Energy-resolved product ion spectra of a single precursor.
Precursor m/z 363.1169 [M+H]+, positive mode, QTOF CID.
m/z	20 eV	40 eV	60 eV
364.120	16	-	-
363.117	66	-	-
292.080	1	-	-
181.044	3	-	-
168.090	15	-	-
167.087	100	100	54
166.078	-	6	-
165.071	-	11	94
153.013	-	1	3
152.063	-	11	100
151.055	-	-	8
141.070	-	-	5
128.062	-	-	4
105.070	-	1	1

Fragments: 167.087 C13H11+, 165.071 C13H9+
Formula: C21H18N2O2S
Smiles: c1csc2c(=O)n(CCOC(c3ccccc3)c3ccccc3)cnc12
Name: 3-[2-(diphenylmethoxy)ethyl]-3H,4H-thieno[3,2-d]pyrimidin-4-one
